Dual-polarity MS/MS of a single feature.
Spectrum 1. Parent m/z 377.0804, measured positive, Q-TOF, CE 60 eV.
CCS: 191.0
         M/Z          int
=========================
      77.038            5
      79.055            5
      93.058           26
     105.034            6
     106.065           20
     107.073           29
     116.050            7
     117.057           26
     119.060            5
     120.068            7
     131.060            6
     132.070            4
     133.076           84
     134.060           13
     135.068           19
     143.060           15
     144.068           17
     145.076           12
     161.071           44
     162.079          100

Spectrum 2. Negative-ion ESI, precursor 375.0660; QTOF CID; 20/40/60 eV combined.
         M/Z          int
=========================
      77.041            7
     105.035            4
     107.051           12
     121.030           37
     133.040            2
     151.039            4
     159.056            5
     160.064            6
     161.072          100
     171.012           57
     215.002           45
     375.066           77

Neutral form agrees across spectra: 376.0731 from 377.0804 as [M+H]+; 376.0733 from 375.0660 as [M-H]-.
FORMULA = C17H16N2O6S
FRAGMENTS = from the [M+H]+ precursor, 162.079 C9H10N2O+; 161.071 C9H9N2O+; 133.076 C8H9N2+; 107.073 C7H9N+; 93.058 C6H7N+
SMILES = N(c1ccc2c(c1)CCC(=O)N2)S(=O)(=O)c1cc(C(=O)O)ccc1OC
